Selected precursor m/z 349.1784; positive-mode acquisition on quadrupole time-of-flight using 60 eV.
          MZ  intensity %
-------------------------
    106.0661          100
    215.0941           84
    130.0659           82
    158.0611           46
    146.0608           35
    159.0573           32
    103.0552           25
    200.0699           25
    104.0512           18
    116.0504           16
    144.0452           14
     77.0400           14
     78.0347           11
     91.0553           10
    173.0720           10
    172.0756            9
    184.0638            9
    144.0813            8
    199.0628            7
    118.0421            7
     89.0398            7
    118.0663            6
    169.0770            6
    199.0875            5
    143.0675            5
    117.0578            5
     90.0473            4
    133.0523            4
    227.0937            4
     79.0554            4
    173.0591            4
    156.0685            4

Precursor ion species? [M+H]+. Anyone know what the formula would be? C19H20N6O. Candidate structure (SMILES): Cc1ccc2c(c1)c(=O)n(C)c1nnc(CNC(C)c3cccnc3)n21. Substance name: 4,7-dimethyl-1-({[1-(pyridin-3-yl)ethyl]amino}methyl)-4H,5H-[1,2,4]triazolo[4,3-a]quinazolin-5-one.
